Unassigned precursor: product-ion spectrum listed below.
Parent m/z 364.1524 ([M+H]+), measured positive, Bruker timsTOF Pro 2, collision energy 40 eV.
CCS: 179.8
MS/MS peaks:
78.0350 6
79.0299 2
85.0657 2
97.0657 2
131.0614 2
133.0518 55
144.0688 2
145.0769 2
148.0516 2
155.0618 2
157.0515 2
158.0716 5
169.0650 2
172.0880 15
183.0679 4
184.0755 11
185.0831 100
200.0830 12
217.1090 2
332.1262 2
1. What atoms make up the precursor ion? C18H18N7O2+
2. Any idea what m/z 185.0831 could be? C10H9N4+
3. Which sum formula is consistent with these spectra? C18H17N7O2
4. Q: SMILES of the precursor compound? c1cnc(C#N)c(N2CCC(OC)(c3nc(-c4ccccn4)no3)CC2)n1
5. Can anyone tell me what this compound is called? 3-{4-methoxy-4-[3-(pyridin-2-yl)-1,2,4-oxadiazol-5-yl]piperidin-1-yl}pyrazine-2-carbonitrile
